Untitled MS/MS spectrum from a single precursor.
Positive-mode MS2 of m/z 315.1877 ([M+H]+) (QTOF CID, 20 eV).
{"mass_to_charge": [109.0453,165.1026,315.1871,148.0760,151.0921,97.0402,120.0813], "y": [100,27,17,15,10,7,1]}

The [M+H]+ assignment implies a neutral mass of 315.1877 - 1.0073 = 314.1804 Da.
23 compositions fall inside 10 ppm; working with C19H23FN2O (+3.1 ppm; RDBE 9).
Given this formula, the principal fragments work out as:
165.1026 C9H13N2O+, loss of C10H11F
151.0921 C10H12F+, loss of C9H12N2O
148.0760 C9H10NO+, loss of C10H14FN
109.0453 C7H6F+, loss of C12H18N2O; fluorobenzyl
97.0402 C4H5N2O+, loss of C15H19F
Parts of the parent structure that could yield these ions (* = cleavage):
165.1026 *NC(=O)C1(C#N)CC12CCCC2
151.0921 *C(CC)Cc1ccc(F)cc1
148.0760 *C(=O)C1(C#N)CC12CCCC2
109.0453 *Cc1ccc(F)cc1
Formula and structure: C19H23FN2O; CCC(Cc1ccc(F)cc1)NC(=O)C1(C#N)CC12CCCC2
